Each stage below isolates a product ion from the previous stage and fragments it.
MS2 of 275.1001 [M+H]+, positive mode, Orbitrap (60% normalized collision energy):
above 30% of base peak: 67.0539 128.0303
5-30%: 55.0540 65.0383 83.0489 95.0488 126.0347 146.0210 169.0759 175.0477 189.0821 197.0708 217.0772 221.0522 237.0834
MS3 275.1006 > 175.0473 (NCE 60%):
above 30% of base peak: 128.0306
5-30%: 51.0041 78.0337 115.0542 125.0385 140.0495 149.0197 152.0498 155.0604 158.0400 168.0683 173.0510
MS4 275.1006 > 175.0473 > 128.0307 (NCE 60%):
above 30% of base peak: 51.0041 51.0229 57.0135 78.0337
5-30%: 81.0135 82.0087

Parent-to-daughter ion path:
C12H14F3N2O2+ -(C5H8O2)-> C7H6F3N2+ -(CH2FN)-> C6H4F2N+
Give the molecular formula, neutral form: C12H13F3N2O2
Any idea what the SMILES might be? CC1CN(c2ncccc2C(F)(F)F)CC1C(=O)O
